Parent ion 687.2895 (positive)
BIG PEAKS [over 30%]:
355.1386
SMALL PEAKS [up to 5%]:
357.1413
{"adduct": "[2M+Na]+", "neutral_mass": "332.1485", "formula": "C16H20N4O4", "instrument": "Bruker timsTOF Pro 2", "collision_energy": "stepped 20/40/60 eV", "ccs": "249.8"}
